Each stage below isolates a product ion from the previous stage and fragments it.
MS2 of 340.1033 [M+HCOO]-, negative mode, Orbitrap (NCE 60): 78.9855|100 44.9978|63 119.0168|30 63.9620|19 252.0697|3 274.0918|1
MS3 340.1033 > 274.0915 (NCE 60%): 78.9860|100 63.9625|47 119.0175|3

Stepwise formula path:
C13H20F2NO5S- -(CH3FO2)-> C12H17FNO3S-
{"formula": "C12H19F2NO3S", "smiles": "CS(=O)(=O)C1(CNC(=O)C2CCCC(F)(F)C2)CC1"}
